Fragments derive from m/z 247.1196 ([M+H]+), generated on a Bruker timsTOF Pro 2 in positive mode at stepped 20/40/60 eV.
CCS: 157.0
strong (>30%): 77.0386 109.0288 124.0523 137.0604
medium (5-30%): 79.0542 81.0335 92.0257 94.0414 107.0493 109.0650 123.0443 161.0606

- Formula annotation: C12H14N4O2
- Putative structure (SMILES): n1nnc(COc2ccc(OC)cc2)n1C1CC1
